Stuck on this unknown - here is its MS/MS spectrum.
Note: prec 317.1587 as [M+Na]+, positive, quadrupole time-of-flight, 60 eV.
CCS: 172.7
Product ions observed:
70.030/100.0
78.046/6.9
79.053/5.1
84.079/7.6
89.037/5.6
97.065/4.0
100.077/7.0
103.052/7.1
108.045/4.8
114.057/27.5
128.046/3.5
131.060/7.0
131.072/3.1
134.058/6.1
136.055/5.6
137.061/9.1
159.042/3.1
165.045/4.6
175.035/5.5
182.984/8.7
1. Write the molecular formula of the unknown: C14H22N4O3
2. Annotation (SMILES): Cc1nc(C2CCCCCN2C(=O)N2CCOCC2)no1
